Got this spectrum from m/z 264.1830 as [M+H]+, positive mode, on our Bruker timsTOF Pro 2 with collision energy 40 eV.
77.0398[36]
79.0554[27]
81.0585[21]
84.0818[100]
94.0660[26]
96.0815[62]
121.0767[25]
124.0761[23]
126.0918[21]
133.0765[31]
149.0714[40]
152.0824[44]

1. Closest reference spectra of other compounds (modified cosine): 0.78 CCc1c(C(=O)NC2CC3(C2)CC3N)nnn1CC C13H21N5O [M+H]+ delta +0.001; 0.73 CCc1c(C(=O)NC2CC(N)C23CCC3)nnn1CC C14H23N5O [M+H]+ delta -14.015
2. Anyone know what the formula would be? C13H21N5O
3. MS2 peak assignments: 152.0824 C7H10N3O+, 96.0815 C6H10N+, 84.0818 C5H10N+
4. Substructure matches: amide; primary amine; pyrrolidine
5. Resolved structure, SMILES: CCc1c(C(=O)N2CC3CCC3(N)C2)nnn1CC
